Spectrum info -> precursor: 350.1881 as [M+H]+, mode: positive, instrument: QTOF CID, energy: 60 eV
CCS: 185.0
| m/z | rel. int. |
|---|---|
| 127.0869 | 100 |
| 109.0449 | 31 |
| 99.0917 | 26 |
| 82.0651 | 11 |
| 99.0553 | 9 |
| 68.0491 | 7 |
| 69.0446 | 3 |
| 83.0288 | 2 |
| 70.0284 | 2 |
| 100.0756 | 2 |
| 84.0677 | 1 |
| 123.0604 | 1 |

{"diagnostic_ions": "109.0449 = fluorobenzyl", "formula": "C18H24FN3O3", "groups": "amide; lactam; benzene ring; piperazine; aryl fluoride", "smiles": "O=C1C(=O)N(CC)CCN1CC(=O)NCC(C)(C)c1ccccc1F"}
